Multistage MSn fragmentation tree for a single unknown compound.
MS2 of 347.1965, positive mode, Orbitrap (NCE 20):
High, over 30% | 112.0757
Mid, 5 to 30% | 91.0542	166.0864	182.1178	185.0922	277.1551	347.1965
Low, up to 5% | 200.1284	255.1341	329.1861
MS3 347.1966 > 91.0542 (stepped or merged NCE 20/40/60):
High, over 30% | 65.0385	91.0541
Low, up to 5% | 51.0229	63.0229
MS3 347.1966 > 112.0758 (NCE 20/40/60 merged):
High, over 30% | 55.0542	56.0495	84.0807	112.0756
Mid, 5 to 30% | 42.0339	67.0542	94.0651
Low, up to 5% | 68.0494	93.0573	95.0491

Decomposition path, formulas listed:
C19H27N2O4+ -(C12H20N2O4)-> C7H7+
C19H27N2O4+ -(C13H17NO3)-> C6H10NO+
Which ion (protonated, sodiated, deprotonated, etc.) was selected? [M+H]+. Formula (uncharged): C19H26N2O4. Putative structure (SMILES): CC(C)C(=O)N1CCC(C(=O)N(CC(=O)O)Cc2ccccc2)CC1.
